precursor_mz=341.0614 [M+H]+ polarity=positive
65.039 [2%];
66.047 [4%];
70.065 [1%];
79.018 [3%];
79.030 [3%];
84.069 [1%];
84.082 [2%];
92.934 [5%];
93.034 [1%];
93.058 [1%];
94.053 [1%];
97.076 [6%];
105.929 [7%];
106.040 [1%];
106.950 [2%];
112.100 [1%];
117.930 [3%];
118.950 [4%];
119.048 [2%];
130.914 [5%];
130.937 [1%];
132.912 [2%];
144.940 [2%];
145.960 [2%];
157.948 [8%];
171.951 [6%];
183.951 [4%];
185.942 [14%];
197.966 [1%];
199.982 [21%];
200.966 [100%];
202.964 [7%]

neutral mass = 340.0535
formula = C13H17BrN4O2
fragments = 200.966 C6H6BrN2O+; 199.982 C6H7BrN3+; 185.942 C5H3BrN2O+; 183.951 C5H3BrN3+; 171.951 C4H3BrN3+; 157.948 C4H3BrN2+; 97.076 C5H9N2+; 66.047 C5H6+
smiles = CCc1n[nH]c(C(=O)N2CCN(C3CC3)C(=O)C2)c1Br
instrument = Bruker timsTOF Pro 2
collision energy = 60 eV
ccs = 171.0
